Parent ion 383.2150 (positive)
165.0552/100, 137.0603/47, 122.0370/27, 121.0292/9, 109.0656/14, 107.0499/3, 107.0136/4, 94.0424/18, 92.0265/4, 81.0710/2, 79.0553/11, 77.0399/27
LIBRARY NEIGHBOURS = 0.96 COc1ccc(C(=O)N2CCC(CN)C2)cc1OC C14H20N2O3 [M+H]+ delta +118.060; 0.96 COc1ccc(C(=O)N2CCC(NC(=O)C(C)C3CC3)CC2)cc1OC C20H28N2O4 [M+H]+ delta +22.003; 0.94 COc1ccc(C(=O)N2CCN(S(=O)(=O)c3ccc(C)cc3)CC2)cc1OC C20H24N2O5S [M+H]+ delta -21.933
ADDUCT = [M+H]+
CANDIDATE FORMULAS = C20H28F2N2O3 (+2.4 ppm), C12H27FN8O5 (-2.9 ppm), C25H31ClO (+3.6 ppm), C16H27FN8S (+3.6 ppm), C20H34N2OS2 (-9.2 ppm); 55 CHNOPSFCl formulas within 10 ppm
FORMULA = C20H28F2N2O3
GROUPS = amide; methoxy; secondary amine; benzene ring; piperidine
SMILES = COc1ccc(C(=O)N2CCC(NC(C)C3CC(F)(F)C3)CC2)cc1OC
NAME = N-[1-(3,3-difluorocyclobutyl)ethyl]-1-(3,4-dimethoxybenzoyl)piperidin-4-amine
INSTRUMENT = Bruker timsTOF Pro 2
COLLISION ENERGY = 60 eV
CCS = 192.1
